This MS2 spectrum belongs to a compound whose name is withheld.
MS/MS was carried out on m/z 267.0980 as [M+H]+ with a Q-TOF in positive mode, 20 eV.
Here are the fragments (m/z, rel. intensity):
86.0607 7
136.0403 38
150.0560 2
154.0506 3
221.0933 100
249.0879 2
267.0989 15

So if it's [M+H]+, the molecule itself is 267.0980 - 1.0073 = 266.0907 Da.
Of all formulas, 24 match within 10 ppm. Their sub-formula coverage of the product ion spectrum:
C12H14N2O5 +1.7 ppm, 100%
C10H16F2N2O2S +2.5 ppm, 74%
C10H19FN2OS2 -5.9 ppm, 99%
C10H11FN6O2 -7.6 ppm, 100%
Tie-break: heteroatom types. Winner C12H14N2O5 (+1.7 ppm, RDBE 7); runner-up C10H11FN6O2 needs more element kinds.
Fragments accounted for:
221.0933 C11H13N2O3+, loss of formic acid (or H2O + CO) (CH2O2)
136.0403 C7H6NO2+, loss of C5H9NO3
86.0607 C4H8NO+, loss of C8H7NO4
Explained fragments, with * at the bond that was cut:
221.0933 *C1COCCN1C(=O)c1coc(C2CC2)n1
136.0403 *C(=O)c1coc(C2CC2)n1
86.0607 *C1COCCN1*
Solution: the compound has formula C12H14N2O5 and SMILES OC(=O)C1COCCN1C(=O)c1coc(C2CC2)n1.
